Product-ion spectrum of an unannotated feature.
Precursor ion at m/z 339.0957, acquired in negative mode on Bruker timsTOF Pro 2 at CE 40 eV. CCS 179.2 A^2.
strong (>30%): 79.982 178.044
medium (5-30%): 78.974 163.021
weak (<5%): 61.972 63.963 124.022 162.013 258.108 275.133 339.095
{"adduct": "[M-H]-", "formula": "C14H20N4O2S2", "smiles": "CCc1cc2c(NC3CCC(CS(N)(=O)=O)C3)ncnc2s1", "name": "rac-[(1R,3S)-3-({6-ethylthieno[2,3-d]pyrimidin-4-yl}amino)cyclopentyl]methanesulfonamide"}
